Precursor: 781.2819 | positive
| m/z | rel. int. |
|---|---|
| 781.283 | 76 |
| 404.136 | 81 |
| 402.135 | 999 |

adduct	[2M+Na]+
neutral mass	379.1453
formula	C19H25NO5S
rdbe	8
instrument	Bruker timsTOF Pro 2
collision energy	20 eV
ccs	274.8
